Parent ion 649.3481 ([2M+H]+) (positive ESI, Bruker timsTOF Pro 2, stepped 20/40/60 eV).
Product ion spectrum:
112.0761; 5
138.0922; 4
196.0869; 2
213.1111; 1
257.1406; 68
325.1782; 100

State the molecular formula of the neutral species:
C17H20N6O
Structure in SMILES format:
C(CNC(=O)C1CCN(c2ccc(C#N)cn2)CC1)n1ccnc1
